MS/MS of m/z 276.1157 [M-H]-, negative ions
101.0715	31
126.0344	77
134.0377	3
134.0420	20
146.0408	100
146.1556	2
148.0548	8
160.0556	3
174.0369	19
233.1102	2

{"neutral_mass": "277.1227", "formula": "C14H16FN3O2", "rdbe": "8", "smiles": "CCN(CC(N)=O)C(=O)Cc1c[nH]c2ccc(F)cc12", "name": "2-[N-ethyl-2-(5-fluoro-1H-indol-3-yl)acetamido]acetamide", "instrument": "Bruker timsTOF Pro 2", "collision_energy": "40 eV", "ccs": "169.5"}
